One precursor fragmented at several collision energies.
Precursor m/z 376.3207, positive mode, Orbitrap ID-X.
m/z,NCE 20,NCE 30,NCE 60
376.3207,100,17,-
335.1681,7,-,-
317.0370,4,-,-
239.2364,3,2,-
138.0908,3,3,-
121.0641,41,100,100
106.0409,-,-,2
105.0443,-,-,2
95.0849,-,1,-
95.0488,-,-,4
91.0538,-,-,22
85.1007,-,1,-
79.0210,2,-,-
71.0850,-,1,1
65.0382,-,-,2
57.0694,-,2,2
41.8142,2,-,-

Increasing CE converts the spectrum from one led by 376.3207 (C24H42NO2+) to one led by 121.0641 (C8H9O+).
{"adduct": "[M+H]+", "fragments": "121.0641 C8H9O+; 91.0538 C7H7+", "formula": "C24H41NO2", "class": "Phenol ethers", "np_class": "Fatty acids / Fatty amides", "smiles": "CCCCCCCCCCCCCCCC(=O)NCc1cccc(OC)c1", "name": "N-(3-Methoxybenzyl)palmitamide", "reported_from": "Lepidium meyenii"}
